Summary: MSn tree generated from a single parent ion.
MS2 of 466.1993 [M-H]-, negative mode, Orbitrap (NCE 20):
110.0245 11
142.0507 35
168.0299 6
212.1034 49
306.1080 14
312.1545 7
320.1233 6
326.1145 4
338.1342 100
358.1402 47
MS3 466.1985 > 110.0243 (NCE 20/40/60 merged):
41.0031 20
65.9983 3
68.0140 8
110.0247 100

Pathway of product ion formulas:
C22H29FN3O7- -(C17H25FN2O5)-> C5H4NO2-
formula	C22H30FN3O7
class	Peptidomimetics / Hybrid peptides
smiles	C(F)C(=O)C(CC(=O)OC)NC(=O)C(C)NC(=O)C(NC(=O)OCc1ccccc1)C(C)C
